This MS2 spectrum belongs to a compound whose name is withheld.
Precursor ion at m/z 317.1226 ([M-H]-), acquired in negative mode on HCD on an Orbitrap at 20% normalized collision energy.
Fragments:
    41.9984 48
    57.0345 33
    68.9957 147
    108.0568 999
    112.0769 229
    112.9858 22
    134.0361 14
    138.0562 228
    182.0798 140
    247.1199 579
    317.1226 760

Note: [M-H]- assumed; M = 317.1226 + 1.0073 = 318.1299 Da.
Of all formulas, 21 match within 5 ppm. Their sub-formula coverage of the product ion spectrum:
C11H22N6OS2 +0.7 ppm, 60%
C11H14N10O2 -0.8 ppm, 93%
C13H17F3N4O2 -1.5 ppm, 100%
C10H18N6O6 +3.4 ppm, 69%
Discriminating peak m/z 68.9957: C13H17F3N4O2 explains as CF3-; C11H14N10O2 has no candidate.
The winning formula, C13H17F3N4O2, shows a -1.5 ppm deviation and RDBE 6.
Here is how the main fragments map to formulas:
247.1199 C12H15N4O2-, loss of CHF3
182.0798 C7H11F3NO-, loss of C6H5N3O
138.0562 C7H8NO2-, loss of C6H8F3N3
112.0769 C6H10NO-, loss of C7H6F3N3O
108.0568 C5H6N3-, loss of C8H10F3NO2
68.9957 CF3-, loss of C12H16N4O2
41.9984 CNO-, loss of C12H16F3N3O; cyanate
Rough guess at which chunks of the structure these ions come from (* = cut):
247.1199 *C1(O)CCCN(C(=O)Nc2ccnc(C)n2)CC1
182.0798 *N1CCCC(O)(C(F)(F)F)CC1
138.0562 *C(=O)N1CCCC(*)(O)CC1
112.0769 *N1CCCC(*)(O)CC1
Answer: C13H17F3N4O2, Cc1nccc(NC(=O)N2CCCC(O)(C(F)(F)F)CC2)n1
